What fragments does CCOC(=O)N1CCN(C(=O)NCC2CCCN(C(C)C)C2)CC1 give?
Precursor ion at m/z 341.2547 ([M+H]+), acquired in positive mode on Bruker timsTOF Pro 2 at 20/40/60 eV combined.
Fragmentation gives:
productMz:70.0656 intensity:0.021 ion:C4H8N+; productMz:71.0608 intensity:0.021 ion:C3H7N2+; productMz:96.0813 intensity:0.113 ion:C6H10N+
productMz:98.0970 intensity:0.080 ion:C6H12N+; productMz:113.0715 intensity:0.075 ion:C5H9N2O+; productMz:141.1030 intensity:0.368 ion:C7H13N2O+
productMz:183.1499 intensity:1.000 ion:C10H19N2O+; productMz:341.2555 intensity:0.918 ion:C17H33N4O3+
CCS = 175.2
